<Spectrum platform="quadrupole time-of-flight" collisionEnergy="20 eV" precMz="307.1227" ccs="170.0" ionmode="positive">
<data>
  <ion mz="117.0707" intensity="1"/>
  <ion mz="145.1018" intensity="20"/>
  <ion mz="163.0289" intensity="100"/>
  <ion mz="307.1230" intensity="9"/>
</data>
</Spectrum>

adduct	[M+H]+
formula	C14H18N4O2S
precursor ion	C14H19N4O2S+
fragments	145.1018 C11H13+
smiles	Cn1nncc1S(=O)(=O)NC1C(c2ccccc2)C1(C)C
